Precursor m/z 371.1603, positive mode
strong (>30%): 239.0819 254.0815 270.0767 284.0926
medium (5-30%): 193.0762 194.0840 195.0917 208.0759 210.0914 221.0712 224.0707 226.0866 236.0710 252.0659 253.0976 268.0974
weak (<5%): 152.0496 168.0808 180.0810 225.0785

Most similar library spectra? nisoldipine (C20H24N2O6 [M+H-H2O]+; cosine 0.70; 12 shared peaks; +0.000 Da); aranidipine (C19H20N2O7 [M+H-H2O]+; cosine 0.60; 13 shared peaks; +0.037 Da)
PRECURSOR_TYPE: [M+H]+
Candidate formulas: C12H24ClFN6O4 (-0.4 ppm), C19H28FO2PS (-0.4 ppm), C20H22N2O5 (+0.4 ppm), C13H28ClN4O4P (-1.7 ppm), C13H24F6N2OS (+4.5 ppm); 41 CHNOPSFCl formulas within 5 ppm
Anyone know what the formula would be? C20H22N2O5
Give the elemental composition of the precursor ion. C20H23N2O5+
Note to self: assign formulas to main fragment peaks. 284.0926 C16H14NO4+, 254.0815 C15H12NO3+, 253.0976 C15H13N2O2+, 252.0659 C15H10NO3+, 239.0819 C14H11N2O2+
Title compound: Dehydronitrosonisoldipine
In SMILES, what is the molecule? C(C)(C)COC(=O)c1c(C)nc(C)c(C(=O)OC)c1-c1ccccc1N=O
Instrument: Orbitrap ID-X
CE: 60% (normalized)
